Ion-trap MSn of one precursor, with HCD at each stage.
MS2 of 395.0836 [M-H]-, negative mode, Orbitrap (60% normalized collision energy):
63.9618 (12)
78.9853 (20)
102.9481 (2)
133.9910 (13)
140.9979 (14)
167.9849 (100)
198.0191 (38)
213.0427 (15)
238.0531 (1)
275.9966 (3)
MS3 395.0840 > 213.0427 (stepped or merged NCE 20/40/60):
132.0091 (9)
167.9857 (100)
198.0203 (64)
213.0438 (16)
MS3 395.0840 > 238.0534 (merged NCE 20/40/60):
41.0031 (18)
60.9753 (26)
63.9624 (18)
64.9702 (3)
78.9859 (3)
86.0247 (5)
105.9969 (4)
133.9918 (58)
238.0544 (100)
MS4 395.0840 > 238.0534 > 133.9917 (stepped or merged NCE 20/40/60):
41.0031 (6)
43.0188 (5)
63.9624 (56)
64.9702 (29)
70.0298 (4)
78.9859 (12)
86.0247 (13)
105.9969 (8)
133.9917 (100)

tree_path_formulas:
C18H20ClN2O4S- -(C9H10O2S)-> C9H10ClN2O2-
C18H20ClN2O4S- -(C7H8ClNO)-> C11H12NO3S- -(C8H8)-> C3H4NO3S-
What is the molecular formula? C18H21ClN2O4S
Enter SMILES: COc1ccc(NC(=O)CN(CCc2ccccc2)S(C)(=O)=O)cc1Cl
